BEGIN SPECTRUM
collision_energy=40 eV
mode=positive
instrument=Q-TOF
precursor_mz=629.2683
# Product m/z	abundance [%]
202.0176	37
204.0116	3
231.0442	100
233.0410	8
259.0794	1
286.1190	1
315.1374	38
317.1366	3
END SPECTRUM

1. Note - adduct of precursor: [2M+H]+
2. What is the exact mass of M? 314.1300
3. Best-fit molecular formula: C14H22N2O4S
4. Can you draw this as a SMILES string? N1(C(=O)c2ccc(CNS(C)(=O)=O)o2)CC(C)(C)C1(C)C
